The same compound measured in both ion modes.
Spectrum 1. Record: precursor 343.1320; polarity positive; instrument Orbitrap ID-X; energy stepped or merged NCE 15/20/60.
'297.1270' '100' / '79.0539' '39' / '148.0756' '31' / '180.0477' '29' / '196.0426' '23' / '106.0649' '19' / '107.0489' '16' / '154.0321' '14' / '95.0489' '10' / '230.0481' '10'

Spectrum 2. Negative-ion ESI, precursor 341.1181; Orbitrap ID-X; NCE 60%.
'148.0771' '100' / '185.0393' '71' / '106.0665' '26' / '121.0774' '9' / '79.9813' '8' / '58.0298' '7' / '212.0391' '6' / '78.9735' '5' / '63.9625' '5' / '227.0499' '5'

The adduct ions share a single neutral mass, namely 342.1247 from 343.1320 as [M+H]+; 342.1254 from 341.1181 as [M-H]-.
1. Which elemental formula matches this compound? C15H22N2O5S
2. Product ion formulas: from the [M+H]+ precursor, 297.1270 C14H21N2O3S+, 196.0426 C9H10NO2S+, 148.0756 C9H10NO+, 106.0649 C7H8N+, 79.0539 C6H7+
3. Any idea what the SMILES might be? CC(=O)Nc1cc(S(=O)(=O)NC(CC(C)C)C(=O)O)ccc1C
